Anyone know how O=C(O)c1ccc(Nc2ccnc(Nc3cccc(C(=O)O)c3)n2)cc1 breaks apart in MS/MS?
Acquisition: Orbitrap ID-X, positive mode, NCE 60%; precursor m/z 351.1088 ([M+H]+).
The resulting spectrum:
189.066 100
172.039 78
305.104 46 C17H13N4O2+
162.055 39
259.098 24 C16H11N4+
120.044 22 C7H6NO+
143.060 20
158.071 19
